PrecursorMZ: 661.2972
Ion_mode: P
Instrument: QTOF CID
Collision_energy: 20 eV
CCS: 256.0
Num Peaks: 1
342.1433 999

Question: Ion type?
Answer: [2M+Na]+
Question: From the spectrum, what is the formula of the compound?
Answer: C16H21N3O4
Question: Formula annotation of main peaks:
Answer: 342.1433 C16H21N3NaO4+
